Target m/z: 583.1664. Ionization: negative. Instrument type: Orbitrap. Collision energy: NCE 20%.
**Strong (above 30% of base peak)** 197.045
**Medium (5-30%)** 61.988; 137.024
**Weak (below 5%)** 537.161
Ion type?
[M-H]-
Neutral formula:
C26H32O15
Annotate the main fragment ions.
197.045 C9H9O5-; 137.024 C7H5O3-
In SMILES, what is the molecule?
COc1cc(C(=O)OCC2(O)COC(OC3C(Oc4ccc(O)cc4)OC(CO)C(O)C3O)C2O)cc(OC)c1O
Identify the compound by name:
Seguinoside F
